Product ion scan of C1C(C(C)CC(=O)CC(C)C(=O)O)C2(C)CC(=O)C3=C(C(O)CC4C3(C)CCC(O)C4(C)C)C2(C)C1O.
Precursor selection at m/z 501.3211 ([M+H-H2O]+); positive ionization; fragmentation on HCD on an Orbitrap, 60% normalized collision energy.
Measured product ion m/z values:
121.0644 [1.000] "C8H9O+"; 139.0749 [0.705] "C8H11O2+"; 123.0800 [0.604] "C8H11O+"; 121.1007 [0.555] "C9H13+"; 69.0331 [0.533] "C4H5O+"; 175.0751 [0.518] "C11H11O2+"; 189.1271 [0.503] "C13H17O+"; 93.0695 [0.494] "C7H9+"; 119.0852 [0.481] "C9H11+"; 95.0850 [0.473] "C7H11+"; 227.1430 [0.427] "C16H19O+"; 145.1008 [0.371] "C11H13+"; 109.1006 [0.363] "C8H13+"; 133.1006 [0.324] "C10H13+"; 171.1165 [0.283] "C13H15+"; 215.1431 [0.276] "C15H19O+"
